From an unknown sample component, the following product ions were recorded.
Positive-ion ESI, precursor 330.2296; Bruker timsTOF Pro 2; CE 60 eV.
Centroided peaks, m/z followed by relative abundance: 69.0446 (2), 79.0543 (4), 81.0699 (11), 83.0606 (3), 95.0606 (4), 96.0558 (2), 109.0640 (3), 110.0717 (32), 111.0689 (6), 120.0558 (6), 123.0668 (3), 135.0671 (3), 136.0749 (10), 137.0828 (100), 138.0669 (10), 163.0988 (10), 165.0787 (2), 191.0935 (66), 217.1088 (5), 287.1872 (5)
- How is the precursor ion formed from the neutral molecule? [M+H]+
- Determine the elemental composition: C18H27N5O
- Enter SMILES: O=C(Nc1cnc(N2CCNCC2)nc1)C1CC2(CCCCC2)C1
